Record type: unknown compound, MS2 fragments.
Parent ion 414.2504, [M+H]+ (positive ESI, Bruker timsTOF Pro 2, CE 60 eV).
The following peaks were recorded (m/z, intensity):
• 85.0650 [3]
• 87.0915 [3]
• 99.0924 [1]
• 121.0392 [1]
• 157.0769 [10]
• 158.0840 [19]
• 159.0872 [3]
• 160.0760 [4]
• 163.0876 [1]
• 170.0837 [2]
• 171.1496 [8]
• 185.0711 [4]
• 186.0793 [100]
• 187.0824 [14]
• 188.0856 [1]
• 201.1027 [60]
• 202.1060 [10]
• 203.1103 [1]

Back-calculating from [M+H]+, 414.2504 - 1.0073 yields a neutral mass of 413.2431 Da.
Q: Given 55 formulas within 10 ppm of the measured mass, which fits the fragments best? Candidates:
C22H31N5O3 +1.0 ppm, 99%
C20H33F2N5S +1.6 ppm, 98%
C16H32N9O2P +3.5 ppm, 98%
C20H30F3N5O +7.0 ppm, 98%
Rather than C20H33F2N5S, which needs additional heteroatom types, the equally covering C22H31N5O3 is selected (+1.0 ppm, RDBE 10).
Subformula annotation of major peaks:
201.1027 C12H13N2O+, loss of C10H19N3O2
185.0711 C11H9N2O+, loss of C11H23N3O2
171.1496 C9H19N2O+, loss of C13H13N3O2
158.0840 C10H10N2+, loss of C12H22N3O3
157.0769 C10H9N2+, loss of C12H23N3O3
85.0650 C5H9O+, loss of C17H23N5O2
The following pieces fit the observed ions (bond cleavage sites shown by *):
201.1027 *C(c1cccc(OC)c1)c1nccn1C
171.1496 *N1CCN(CC2CCCO2)CC1
85.0650 *CC1CCCO1
The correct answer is N-[(3-methoxyphenyl)(1-methyl-1H-imidazol-2-yl)methyl]-4-[(oxolan-2-yl)methyl]piperazine-1-carboxamide, C22H31N5O3, SMILES COc1cccc(C(NC(=O)N2CCN(CC3CCCO3)CC2)c2nccn2C)c1.
